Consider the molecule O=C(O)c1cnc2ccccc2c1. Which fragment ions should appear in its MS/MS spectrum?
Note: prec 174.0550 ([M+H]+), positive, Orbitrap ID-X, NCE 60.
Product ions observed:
51.023:3 75.023:3 77.039:21(C6H5+) 91.054:10 95.049:30 101.039:4 102.047:4 103.055:47 119.050:11 128.050:80(C9H6N+) 129.058:6(C9H7N+) 130.066:93(C9H8N+) 146.061:100(C9H8NO+) 174.056:8(C10H8NO2+)
